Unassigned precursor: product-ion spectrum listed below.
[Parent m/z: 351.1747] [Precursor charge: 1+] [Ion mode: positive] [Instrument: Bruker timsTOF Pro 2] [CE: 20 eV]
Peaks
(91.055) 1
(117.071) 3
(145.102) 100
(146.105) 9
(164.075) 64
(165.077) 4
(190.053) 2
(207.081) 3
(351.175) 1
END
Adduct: [M+H]+
Neutral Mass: 350.1664
Precursor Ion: C18H27N2O3S+
Fragments: 164.075 C6H14NO2S+; 145.102 C11H13+; 117.071 C9H9+
Formula: C18H26N2O3S
Rdbe: 7
Groups: sulfone, urea, benzene ring
Name: N-[1-(3-cyclopropylphenyl)ethyl]-2,6-dimethyl-1,1-dioxo-1lambda6-thiomorpholine-4-carboxamide
Smiles: CC(NC(=O)N1CC(C)S(=O)(=O)C(C)C1)c1cccc(C2CC2)c1
